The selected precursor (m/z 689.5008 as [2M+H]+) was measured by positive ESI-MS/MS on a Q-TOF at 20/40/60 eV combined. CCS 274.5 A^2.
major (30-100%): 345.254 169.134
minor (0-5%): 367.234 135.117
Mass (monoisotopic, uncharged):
344.2464
What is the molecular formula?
C21H32N2O2
Rings/DBs:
7
Proposed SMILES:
O=C(CC12CC3CC(CC(C3)C1)C2)N1CCC(N2CCCC2=O)CC1
